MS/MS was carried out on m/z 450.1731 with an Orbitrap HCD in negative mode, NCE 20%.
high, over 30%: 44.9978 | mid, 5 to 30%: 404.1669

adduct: [M+HCOO]-
candidate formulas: C22H25F2NO4 (-0.7 ppm), C12H27Cl2F2N9 (+3.6 ppm), C10H29ClN9O4P (-4.9 ppm); 57 CHNOPSFCl formulas within 5 ppm
formula: C22H25F2NO4
class: Benzopyrans / 1-benzopyrans
smiles: OC(CNCC(O)C1CCc2cc(F)ccc2O1)C1CCc2cc(F)ccc2O1
name: Levonebivolol
